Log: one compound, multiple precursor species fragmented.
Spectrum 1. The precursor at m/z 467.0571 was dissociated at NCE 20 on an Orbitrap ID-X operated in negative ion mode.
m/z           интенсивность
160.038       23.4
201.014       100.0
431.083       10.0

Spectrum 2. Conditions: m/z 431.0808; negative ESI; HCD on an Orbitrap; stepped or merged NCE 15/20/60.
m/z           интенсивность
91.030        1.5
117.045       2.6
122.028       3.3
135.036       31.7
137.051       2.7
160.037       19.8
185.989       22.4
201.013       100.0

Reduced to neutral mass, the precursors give 432.0877 from 467.0571 as [M+Cl]-, 432.0881 from 431.0808 as [M-H]-.
Question: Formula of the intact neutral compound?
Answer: C17H16F4N4O3S
Question: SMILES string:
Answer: N1(C)c2ccc(F)cc2N(CCNC(=O)Nc2ccccc2C(F)(F)F)S1(=O)=O
